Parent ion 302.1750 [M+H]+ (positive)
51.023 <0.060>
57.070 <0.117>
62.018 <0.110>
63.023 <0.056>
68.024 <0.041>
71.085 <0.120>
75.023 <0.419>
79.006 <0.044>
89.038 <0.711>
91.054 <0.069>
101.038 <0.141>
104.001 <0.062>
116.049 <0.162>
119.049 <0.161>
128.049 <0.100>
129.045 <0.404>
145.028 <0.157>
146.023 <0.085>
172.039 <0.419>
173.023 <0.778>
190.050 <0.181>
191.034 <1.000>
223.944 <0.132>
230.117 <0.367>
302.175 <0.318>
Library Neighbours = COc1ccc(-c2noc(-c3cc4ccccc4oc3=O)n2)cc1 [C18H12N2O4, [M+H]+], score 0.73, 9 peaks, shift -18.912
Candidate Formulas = C18H23NO3 (-0.2 ppm), C13H24ClN5O (+2.6 ppm), C12H24N5O2P (+3.2 ppm), C15H24FNO4 (-4.0 ppm); 12 CHNOPSFCl formulas within 5 ppm
Formula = C18H23NO3
Smiles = c1cccc2cc(C(=O)NCC(CC)CCCC)oc(=O)c12
Instrument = Orbitrap ID-X, MSn scans merged into one pseudo-MS2
Collision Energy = NCE 20/30/40/60 merged
